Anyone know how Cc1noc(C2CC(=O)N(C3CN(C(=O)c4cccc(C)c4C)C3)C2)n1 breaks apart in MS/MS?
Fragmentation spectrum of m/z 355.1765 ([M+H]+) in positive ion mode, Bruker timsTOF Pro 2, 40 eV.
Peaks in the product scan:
Ion m/z | norm. int. | Ion
79.055 | 7 | 
105.070 | 76 | C8H9+
122.060 | 23 | C7H8NO+
133.065 | 100 | C9H9O+
140.071 | 81 | 
224.103 | 31 | 
257.074 | 15 | 
Ion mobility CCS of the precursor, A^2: 279.6
